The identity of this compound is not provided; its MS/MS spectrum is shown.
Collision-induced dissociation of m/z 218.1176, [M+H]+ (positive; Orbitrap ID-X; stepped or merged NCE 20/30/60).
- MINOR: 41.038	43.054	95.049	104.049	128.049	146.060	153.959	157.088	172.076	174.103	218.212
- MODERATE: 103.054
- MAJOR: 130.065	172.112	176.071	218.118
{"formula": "C13H15NO2", "smiles": "CC(C)n1cc(CC(=O)O)c2ccccc21"}
